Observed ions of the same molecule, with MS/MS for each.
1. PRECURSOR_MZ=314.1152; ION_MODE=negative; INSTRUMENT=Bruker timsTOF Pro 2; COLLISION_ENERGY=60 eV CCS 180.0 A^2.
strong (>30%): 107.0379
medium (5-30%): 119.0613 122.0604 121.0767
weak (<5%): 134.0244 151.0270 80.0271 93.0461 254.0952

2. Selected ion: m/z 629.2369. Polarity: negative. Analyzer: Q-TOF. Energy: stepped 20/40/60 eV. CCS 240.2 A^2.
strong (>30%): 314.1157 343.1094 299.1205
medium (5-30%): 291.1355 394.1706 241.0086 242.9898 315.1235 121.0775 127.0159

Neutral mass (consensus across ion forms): 315.1225 from 314.1152 as [M-H]-; 315.1221 from 629.2369 as [2M-H]-
{"formula": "C16H17N3O4", "fragments": "from the [2M-H]- precursor, 314.1157 C16H16N3O4-, 121.0775 C7H9N2-", "smiles": "n12ncc(C(=O)Nc3ccc(C(=O)O)c(OC)c3)c1CCCC2"}
